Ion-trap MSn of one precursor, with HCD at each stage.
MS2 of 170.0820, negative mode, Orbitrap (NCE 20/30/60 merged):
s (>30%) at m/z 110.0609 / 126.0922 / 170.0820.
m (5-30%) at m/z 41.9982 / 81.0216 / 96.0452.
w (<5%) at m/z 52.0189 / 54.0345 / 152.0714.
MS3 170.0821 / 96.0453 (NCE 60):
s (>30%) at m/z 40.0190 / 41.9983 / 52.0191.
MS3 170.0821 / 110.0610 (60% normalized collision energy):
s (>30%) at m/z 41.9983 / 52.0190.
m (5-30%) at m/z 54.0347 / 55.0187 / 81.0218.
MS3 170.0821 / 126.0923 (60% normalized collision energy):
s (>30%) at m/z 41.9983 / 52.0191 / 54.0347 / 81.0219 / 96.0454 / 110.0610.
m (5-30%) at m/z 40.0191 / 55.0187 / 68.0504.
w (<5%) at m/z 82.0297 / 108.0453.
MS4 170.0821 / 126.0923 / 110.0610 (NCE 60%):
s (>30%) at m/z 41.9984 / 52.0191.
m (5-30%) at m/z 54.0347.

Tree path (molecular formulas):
C8H12NO3-, minus C3H6O2 gives C5H6NO-
C8H12NO3-, minus C2H4O2 gives C6H8NO-
C8H12NO3-, minus CO2 gives C7H12NO-, minus CH4 gives C6H8NO-
Adduct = [M-H]-
Formula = C8H13NO3
Smiles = CC1(CCC(=O)O)CCC(=O)N1
